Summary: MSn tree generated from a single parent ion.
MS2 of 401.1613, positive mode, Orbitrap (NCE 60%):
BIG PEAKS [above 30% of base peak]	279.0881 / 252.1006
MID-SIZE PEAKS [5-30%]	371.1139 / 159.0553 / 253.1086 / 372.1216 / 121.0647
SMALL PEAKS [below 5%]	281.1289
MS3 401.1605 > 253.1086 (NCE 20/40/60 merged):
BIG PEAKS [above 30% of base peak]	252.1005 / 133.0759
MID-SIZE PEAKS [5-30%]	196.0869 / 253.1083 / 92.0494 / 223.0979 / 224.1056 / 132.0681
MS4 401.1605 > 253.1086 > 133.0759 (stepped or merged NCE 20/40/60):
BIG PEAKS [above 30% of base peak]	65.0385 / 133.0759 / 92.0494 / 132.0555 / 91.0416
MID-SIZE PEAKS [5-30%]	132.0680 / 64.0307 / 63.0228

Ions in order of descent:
C23H21N4O3+ -(C9H8O2)-> C14H13N4O+
ADDUCT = [M+H]+
FORMULA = C23H20N4O3
SMILES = CCOc1ccccc1C(=O)Nc1ccc(-n2c(C)nc3ncccc3c2=O)cc1
